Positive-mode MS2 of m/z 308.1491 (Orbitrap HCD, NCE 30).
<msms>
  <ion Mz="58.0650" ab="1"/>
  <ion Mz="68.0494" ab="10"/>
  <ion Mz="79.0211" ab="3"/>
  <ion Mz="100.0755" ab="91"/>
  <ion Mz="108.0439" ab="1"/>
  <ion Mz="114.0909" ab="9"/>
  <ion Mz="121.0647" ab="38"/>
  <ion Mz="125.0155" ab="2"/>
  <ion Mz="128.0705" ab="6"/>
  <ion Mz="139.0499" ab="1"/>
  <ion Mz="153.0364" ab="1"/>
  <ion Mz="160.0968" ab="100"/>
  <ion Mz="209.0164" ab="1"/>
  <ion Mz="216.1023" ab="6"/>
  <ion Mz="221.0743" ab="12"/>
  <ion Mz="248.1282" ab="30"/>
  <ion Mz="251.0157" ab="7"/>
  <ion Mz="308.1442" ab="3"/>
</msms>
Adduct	[M+H]+
Neutral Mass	307.1420
Precursor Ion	C16H22NO5+
Fragments	248.1282 C14H18NO3+; 160.0968 C7H14NO3+; 121.0647 C8H9O+; 100.0755 C5H10NO+; 68.0494 C4H6N+
Formula	C16H21NO5
Rdbe	7
Smiles	COC(=O)C1CC(OC)CN1C(=O)Cc1cccc(OC)c1
